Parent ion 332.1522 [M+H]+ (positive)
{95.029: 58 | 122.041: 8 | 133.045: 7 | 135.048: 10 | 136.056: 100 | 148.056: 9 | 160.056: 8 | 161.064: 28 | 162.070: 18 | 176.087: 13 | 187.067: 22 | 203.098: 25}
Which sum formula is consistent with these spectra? C16H18FN5O2. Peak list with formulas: 203.098 C12H12FN2+; 187.067 C11H8FN2+; 160.056 C10H7FN+; 95.029 C6H4F+. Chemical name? N-{1-[1-(4-fluorophenyl)-5-methyl-1H-pyrazol-4-yl]ethyl}-2-oxoimidazolidine-4-carboxamide. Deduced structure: Cc1c(C(C)NC(=O)C2CNC(=O)N2)cnn1-c1ccc(F)cc1. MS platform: Bruker timsTOF Pro 2. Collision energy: 60 eV. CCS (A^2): 178.2.
